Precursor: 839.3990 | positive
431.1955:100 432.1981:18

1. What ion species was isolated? [2M+Na]+
2. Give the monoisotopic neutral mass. 408.2049
3. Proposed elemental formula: C24H28N2O4
4. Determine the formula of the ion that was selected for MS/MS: C48H56N4NaO8+
5. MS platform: Bruker timsTOF Pro 2
6. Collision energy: 60 eV
7. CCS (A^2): 286.8
